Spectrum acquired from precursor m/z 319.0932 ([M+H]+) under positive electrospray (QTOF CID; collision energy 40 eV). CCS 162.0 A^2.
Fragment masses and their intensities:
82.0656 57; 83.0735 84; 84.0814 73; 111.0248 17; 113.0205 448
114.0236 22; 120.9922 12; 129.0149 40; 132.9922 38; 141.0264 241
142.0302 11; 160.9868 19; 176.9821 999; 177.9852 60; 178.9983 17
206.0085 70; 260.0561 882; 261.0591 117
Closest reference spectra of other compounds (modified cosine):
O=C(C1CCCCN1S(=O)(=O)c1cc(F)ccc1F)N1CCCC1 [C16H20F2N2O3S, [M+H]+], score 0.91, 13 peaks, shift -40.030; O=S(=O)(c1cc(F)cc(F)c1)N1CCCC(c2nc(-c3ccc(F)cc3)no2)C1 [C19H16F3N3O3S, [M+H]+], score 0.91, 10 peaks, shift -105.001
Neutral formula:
C13H16F2N2O3S
What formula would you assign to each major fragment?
260.0561 C11H12F2NO2S+; 206.0085 C7H6F2NO2S+; 176.9821 C6H3F2O2S+; 113.0205 C6H3F2+; 84.0814 C5H10N+; 83.0735 C5H9N+; 82.0656 C5H8N+
SMILES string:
CNC(=O)C1CCCCN1S(=O)(=O)c1cccc(F)c1F
